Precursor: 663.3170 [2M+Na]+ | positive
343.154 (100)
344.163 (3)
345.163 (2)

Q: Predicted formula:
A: C19H20N4O
Q: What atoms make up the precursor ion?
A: C38H40N8NaO2+
Q: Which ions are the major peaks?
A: 343.154 C19H20N4NaO+
Q: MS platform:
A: Bruker timsTOF Pro 2
Q: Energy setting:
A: 20/40 eV combined
Q: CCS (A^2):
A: 269.8
